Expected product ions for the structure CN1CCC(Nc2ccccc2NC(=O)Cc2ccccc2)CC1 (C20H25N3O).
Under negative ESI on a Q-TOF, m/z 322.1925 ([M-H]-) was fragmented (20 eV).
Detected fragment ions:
91.055 21 C7H7-
117.034 43 C8H5O-
204.151 76 C12H18N3-
230.129 48 C13H16N3O-
322.192 100 C20H24N3O-
Collision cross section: 183.3
